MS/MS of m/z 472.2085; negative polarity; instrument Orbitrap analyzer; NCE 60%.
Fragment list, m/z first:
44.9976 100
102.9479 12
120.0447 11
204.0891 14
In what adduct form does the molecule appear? [M+HCOO]-. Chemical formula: C23H29N3O5. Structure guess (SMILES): C(C)Oc1ccc(N2CC(CNC(=O)NCc3ccc(OC)c(OC)c3)CC2=O)cc1.
